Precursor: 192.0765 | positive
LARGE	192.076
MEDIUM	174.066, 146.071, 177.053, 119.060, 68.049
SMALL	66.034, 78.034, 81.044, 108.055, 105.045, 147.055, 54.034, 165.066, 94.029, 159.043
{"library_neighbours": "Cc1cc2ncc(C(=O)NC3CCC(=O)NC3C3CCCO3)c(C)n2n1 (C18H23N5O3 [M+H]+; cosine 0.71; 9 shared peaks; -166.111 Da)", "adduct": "[M+H]+", "candidate_formulas": "C9H9N3O2 (-1.3 ppm)", "formula": "C9H9N3O2", "groups": "carboxylic acid, pyrazole, pyrimidine", "smiles": "c12cc(C)nn1c(C)c(C(=O)O)cn2", "name": "2,7-dimethylpyrazolo[1,5-a]pyrimidine-6-carboxylic acid", "instrument": "Orbitrap ID-X", "collision_energy": "stepped or merged NCE 20/45/60"}
